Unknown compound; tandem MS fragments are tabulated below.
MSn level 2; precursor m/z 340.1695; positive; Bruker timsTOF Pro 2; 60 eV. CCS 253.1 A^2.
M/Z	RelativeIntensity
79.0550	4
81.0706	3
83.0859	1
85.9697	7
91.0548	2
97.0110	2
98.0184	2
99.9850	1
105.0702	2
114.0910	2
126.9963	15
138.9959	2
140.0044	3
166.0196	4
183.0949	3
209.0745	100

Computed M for [M+H]+: 340.1695 - 1.0073 = 339.1622
formula_candidates=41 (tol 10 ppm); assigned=C16H25N3O3S; error=+1.7 ppm; rdbe=6
What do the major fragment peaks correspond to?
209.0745 C10H13N2OS+, loss of C6H13NO2
166.0196 C7H6N2OS+, loss of C9H20NO2
140.0044 C5H4N2OS+, loss of C11H22NO2
126.9963 C4H3N2OS+, loss of C12H23NO2
81.0706 C6H9+, loss of C10H17N3O3S
79.0550 C6H7+, loss of C10H19N3O3S
Compound: N-(5-cyclohexyl-1,3-thiazol-2-yl)-2-(1-hydroxyethyl)morpholine-4-carboxamide. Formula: C16H25N3O3S. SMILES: CC(O)C1CN(C(=O)Nc2ncc(C3CCCCC3)s2)CCO1.
